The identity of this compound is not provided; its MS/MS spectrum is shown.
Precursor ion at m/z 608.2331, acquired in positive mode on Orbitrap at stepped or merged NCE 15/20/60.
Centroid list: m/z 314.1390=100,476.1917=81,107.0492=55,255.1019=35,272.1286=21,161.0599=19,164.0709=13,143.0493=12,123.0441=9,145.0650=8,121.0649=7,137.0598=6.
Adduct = [M+H]+
Formula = C29H37NO13
Groups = amide; phenol; alcohol; glycoside; benzene ring
Smiles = CC(=O)N1CCc2ccc(O)c(OC3OC(COC4OCC(O)(CO)C4O)C(O)C(O)C3O)c2C1Cc1ccc(O)cc1
